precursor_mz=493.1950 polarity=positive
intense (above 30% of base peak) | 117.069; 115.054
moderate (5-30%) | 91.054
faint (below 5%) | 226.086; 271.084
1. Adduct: [M+H]+
2. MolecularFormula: C27H28N2O7
3. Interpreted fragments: 271.084 C15H13NO4+; 226.086 C14H12NO2+; 117.069 C9H9+; 115.054 C9H7+; 91.054 C7H7+
4. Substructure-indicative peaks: 91.054 = benzyl/tropylium
5. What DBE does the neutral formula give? 15
6. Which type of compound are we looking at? Pyridines and derivatives / Hydropyridines
7. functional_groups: ester; methoxy; nitro; benzene ring
8. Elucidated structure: COCCOC(=O)C1=C(C)NC(C)=C(C(=O)OCC=Cc2ccccc2)C1c1cccc([N+](=O)[O-])c1
9. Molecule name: cilnidipine
10. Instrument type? Orbitrap ID-X
11. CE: NCE 60%
